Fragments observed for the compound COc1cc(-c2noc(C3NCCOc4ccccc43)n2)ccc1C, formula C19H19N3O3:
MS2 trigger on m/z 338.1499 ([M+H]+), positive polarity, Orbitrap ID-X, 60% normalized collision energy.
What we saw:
LOW ABUNDANCE, up to 5%:
146.060 [C9H8NO+] / 120.080 [C8H10N+] / 120.044 [C7H6NO+] / 119.049 [C8H7O+] / 103.054 [C8H7+] / 95.049 [C6H7O+] / 93.070 [C7H9+] / 54.034 [C3H4N+]
LESS ABUNDANT, 5 to 30%:
131.049 [C9H7O+] / 121.065 [C8H9O+] / 91.054 [C7H7+]
ABUNDANT, over 30%:
148.075 [C9H10NO+]
